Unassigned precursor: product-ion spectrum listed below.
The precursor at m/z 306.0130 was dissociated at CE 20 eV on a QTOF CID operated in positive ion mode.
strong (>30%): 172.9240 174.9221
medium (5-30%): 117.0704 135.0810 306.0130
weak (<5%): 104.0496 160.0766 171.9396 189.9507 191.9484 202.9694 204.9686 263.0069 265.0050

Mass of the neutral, [M+H]+ basis: 306.0130 - 1.0073 = 305.0057 Da
The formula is C14H12BrNO2 (+1.9 ppm, RDBE 9).
Assigned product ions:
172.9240 C5H2BrO2+, loss of C9H11N
117.0704 C9H9+, loss of C5H4BrNO2
Proposed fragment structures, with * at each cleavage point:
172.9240 *C(=O)c1occc1Br
117.0704 *C1(c2ccccc2)CC1
Structure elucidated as c1cccc(C2(NC(=O)c3occc3Br)CC2)c1; its formula is C14H12BrNO2.
